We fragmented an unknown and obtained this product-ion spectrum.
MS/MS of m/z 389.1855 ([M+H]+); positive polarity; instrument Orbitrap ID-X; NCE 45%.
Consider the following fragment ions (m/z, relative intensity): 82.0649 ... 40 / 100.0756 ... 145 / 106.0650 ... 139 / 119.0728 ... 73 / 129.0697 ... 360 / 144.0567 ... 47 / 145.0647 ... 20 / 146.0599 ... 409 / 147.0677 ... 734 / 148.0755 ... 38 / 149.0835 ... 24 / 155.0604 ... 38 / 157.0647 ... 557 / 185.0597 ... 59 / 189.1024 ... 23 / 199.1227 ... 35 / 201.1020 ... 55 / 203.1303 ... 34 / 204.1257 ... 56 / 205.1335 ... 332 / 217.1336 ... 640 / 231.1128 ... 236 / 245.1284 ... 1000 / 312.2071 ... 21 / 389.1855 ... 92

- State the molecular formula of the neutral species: C24H24N2O3
- Annotated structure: Cc1cc(NC(=O)COc2ccc3ccccc3c2)ccc1N1CCCCC1=O
